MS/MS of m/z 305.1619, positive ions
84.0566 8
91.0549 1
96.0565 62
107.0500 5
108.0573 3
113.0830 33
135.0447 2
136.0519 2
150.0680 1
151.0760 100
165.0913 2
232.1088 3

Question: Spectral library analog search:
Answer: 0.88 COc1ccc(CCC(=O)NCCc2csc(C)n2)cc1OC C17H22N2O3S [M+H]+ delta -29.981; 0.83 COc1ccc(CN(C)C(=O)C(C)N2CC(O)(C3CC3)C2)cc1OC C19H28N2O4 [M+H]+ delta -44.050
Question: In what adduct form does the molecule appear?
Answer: [M+H]+
Question: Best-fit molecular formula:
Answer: C15H20N4O3
Question: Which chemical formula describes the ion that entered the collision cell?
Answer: C15H21N4O3+
Question: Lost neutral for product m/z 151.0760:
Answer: C6H10N4O
Question: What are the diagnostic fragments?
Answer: 107.0500 = hydroxybenzyl
Question: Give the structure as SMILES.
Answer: COc1ccc(CCC(=O)NCc2n[nH]c(C)n2)cc1OC
Question: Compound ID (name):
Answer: 3-(3,4-dimethoxyphenyl)-N-[(5-methyl-1H-1,2,4-triazol-3-yl)methyl]propanamide
Question: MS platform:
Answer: Bruker timsTOF Pro 2
Question: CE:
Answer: 40 eV
Question: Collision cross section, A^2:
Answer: 163.8
